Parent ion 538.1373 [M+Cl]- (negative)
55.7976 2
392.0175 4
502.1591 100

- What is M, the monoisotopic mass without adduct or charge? 503.1681
- Write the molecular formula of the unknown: C26H20F3N7O
- PRECURSOR_FORMULA: C26H20ClF3N7O-
- Assigned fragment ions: 502.1591 C26H19F3N7O-
- Class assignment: Benzenoids > Benzene and substituted derivatives > Anilides
- What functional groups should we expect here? amide, aniline nitrogen, benzene ring, pyridine, pyrazole, pyrimidine, trifluoromethyl
- Structure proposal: Cc1ccc(C(=O)Nc2cccc(C(F)(F)F)c2)cc1Nc1nc(-c2cccnc2)nc2c1cnn2C
- What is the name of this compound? NVP-BHG712
- MS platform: Orbitrap ID-X
- CE: NCE 20
